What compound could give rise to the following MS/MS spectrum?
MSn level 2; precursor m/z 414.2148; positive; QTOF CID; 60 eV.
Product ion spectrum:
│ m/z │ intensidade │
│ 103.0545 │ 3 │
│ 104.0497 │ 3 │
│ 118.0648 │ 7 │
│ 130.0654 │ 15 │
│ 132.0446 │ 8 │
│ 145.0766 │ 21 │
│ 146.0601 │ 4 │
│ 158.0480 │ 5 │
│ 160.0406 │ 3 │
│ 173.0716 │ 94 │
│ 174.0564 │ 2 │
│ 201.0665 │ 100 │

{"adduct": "[M+H]+", "formula": "C21H27N5O4", "smiles": "Cc1c[nH]c(=O)n1-c1ccc(C(=O)N2CCN(CC(=O)N3CCOCC3)CC2)cc1", "name": "5-methyl-1-(4-{4-[2-(morpholin-4-yl)-2-oxoethyl]piperazine-1-carbonyl}phenyl)-2,3-dihydro-1H-imidazol-2-one"}
